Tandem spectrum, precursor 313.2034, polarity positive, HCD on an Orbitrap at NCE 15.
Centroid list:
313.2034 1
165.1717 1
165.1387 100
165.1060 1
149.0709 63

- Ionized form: [M+H]+
- exact_mass_neutral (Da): 312.1950
- Molecular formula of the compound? C18H24N4O
- MS2 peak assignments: 165.1387 C10H17N2+; 149.0709 C8H9N2O+
- In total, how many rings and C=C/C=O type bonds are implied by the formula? 9
- Putative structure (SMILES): Cc1cc(NC(=O)N(Cc2ccccn2)CC(C)C)cc(C)n1
